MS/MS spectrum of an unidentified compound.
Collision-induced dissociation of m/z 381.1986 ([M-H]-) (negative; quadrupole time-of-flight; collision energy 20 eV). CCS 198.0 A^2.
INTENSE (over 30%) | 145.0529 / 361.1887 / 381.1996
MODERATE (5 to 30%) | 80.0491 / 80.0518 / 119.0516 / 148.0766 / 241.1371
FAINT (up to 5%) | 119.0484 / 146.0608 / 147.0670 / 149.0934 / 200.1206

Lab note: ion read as [M-H]-, so M = 381.1986 + 1.0073 = 382.2059 Da.
With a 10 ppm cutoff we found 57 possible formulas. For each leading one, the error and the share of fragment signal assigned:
C23H27FN2O2 +0.6 ppm, 99%
C16H27FN8S -1.2 ppm, 99%
C18H28ClFN6 +2.8 ppm, 99%
Fragment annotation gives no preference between C23H27FN2O2 and C16H27FN8S; C23H27FN2O2 is the formula (+0.6 ppm, RDBE 11).
What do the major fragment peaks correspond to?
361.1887 C23H25N2O2-, loss of hydrogen fluoride (FH)
148.0766 C9H10NO-, loss of C14H16FNO
145.0529 C9H7NO-, loss of C14H19FNO
119.0484 C8H7O-, loss of C15H19FN2O
80.0491 C5H6N-, loss of C18H20FNO2
Pieces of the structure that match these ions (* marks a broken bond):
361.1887 *c1ccccc1C(C)NC(=O)C1CCCN(C(=O)c2cc(C)cc(C)c2)C1
80.0491 *C1CCCN(*)C1
Note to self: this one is Cc1cc(C)cc(C(=O)N2CCCC(C(=O)NC(C)c3ccccc3F)C2)c1, C23H27FN2O2.
